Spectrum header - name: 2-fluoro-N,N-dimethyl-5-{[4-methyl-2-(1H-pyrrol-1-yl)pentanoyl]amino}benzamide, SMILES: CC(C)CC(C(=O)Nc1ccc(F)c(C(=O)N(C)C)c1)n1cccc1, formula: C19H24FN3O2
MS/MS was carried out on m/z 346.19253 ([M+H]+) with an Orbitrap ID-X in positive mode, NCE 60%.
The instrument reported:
# m/z	RelativeIntensity	annotation
80.04901	999	C5H6N+
91.05383	99
94.06466	469	C6H8N+
136.11162	86	C9H14N+
138.03438	43
218.09615	187
220.11148	48
245.07180	63	C13H10FN2O2+
